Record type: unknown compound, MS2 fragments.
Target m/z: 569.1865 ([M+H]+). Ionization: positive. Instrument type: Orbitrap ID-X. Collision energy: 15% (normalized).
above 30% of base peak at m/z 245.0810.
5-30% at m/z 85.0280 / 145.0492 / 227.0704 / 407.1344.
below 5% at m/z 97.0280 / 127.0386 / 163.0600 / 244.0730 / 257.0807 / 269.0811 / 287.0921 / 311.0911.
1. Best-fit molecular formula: C26H32O14
2. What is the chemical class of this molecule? Phenylpropanoids and polyketides > Stilbenes > Stilbene glycosides
3. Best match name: Mulberroside A
4. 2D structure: O1C(CO)C(O)C(O)C(O)C1Oc1ccc(C=Cc2cc(O)cc(OC3OC(CO)C(O)C(O)C3O)c2)c(O)c1
